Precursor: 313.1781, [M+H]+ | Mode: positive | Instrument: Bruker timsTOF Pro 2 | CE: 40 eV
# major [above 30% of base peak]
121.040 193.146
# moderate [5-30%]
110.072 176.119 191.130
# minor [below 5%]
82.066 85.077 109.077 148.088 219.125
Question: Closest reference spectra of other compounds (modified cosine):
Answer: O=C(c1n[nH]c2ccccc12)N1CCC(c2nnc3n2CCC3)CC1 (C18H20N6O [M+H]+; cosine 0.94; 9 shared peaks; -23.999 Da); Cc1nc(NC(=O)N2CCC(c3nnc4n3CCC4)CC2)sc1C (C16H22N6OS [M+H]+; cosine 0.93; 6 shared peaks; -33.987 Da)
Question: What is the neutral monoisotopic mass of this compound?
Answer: 312.1699
Question: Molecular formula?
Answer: C16H20N6O
Question: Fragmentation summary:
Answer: 193.146 C10H17N4+, 176.119 C10H14N3+, 121.040 C6H5N2O+
Question: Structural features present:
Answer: urea, pyridine, piperidine
Question: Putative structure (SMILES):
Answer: O=C(Nc1cccnc1)N1CCC(c2nnc3n2CCC3)CC1
